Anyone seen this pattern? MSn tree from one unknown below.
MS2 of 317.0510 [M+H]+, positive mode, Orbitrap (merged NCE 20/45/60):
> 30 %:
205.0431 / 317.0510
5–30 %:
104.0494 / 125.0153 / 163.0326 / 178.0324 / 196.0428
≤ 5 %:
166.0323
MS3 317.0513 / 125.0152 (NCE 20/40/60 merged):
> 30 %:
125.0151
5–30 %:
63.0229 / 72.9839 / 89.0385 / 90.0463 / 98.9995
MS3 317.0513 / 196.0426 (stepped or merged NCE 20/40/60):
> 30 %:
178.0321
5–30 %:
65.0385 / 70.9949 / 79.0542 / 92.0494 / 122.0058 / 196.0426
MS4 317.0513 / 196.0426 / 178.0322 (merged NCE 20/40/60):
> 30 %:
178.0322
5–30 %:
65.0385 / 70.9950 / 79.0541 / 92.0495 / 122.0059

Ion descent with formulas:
C16H14ClN2OS+, minus C9H8N2OS gives C7H6Cl+
Molecular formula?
C16H13ClN2OS
Enter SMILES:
c1cc(Cl)ccc1Cc1nc2sc3c(c2c(=O)[nH]1)CCC3
